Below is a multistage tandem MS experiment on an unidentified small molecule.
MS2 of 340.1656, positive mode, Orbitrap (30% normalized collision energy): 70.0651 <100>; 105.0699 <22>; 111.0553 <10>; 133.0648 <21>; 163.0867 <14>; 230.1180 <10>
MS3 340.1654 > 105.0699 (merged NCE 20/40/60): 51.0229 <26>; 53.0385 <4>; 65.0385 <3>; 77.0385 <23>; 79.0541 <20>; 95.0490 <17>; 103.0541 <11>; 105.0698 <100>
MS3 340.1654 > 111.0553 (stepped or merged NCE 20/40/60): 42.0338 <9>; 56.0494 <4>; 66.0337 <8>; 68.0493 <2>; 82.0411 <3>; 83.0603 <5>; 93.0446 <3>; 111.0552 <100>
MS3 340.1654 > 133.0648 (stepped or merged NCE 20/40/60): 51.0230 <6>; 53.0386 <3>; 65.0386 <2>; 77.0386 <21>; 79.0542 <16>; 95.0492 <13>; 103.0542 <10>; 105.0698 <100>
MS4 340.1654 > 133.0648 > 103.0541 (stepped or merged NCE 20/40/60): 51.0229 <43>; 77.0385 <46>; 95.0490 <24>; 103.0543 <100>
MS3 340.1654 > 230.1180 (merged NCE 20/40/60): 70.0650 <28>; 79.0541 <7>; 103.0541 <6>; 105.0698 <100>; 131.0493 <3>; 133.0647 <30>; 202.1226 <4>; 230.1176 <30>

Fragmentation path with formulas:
C19H22N3O3+ -(C11H13N3O3)-> C8H9+
C19H22N3O3+ -(C14H15NO2)-> C5H7N2O+
C19H22N3O3+ -(C10H13N3O2)-> C9H9O+ -(CH2O)-> C8H7+
C19H22N3O3+ -(C5H6N2O)-> C14H16NO2+
Q: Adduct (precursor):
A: [M+H]+
Q: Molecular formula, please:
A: C19H21N3O3
Q: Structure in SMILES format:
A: Cc1ccc(OC2CCN(C(=O)C3Cc4ccccc4CO3)C2)nn1
